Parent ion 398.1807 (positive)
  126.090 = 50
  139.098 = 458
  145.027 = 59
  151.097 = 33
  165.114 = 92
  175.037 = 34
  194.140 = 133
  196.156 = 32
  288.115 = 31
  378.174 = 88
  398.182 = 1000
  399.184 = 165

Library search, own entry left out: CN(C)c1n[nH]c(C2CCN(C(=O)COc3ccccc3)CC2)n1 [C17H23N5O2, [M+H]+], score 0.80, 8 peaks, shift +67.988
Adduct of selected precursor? [M+H]+
Formulas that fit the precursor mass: C18H22F3N5O2 (+2.2 ppm), C18H30F3NOS2 (+3.4 ppm), C18H31ClF2NO2P (-3.7 ppm), C15H28F5NO3S (+6.1 ppm), C19H34Cl2FNS (-9.8 ppm); 90 CHNOPSFCl formulas within 10 ppm
Molecular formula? C18H22F3N5O2
Label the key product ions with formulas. 378.174 C18H22F2N5O2+; 194.140 C9H16N5+; 175.037 C8H6F3O+; 165.114 C8H13N4+; 151.097 C7H11N4+; 145.027 C7H4F3+; 139.098 C6H11N4+; 126.090 C7H12NO+
What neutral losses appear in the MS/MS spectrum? FH (hydrogen fluoride) to 378.174
Name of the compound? 1-{4-[3-(dimethylamino)-1H-1,2,4-triazol-5-yl]piperidin-1-yl}-2-[3-(trifluoromethyl)phenoxy]ethan-1-one
Annotation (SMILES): CN(C)c1n[nH]c(C2CCN(C(=O)COc3cccc(C(F)(F)F)c3)CC2)n1
Instrument: Bruker timsTOF Pro 2
Collision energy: 20/40/60 eV combined
Collision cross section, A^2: 179.0
